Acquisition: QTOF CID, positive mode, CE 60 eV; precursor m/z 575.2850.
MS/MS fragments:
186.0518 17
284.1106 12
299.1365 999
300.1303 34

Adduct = [2M+Na]+
Neutral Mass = 276.1474
Formula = C15H20N2O3
Fragments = 299.1365 C15H20N2NaO3+
Smiles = COc1ccccc1NC(=O)CCCNC(=O)C1CC1
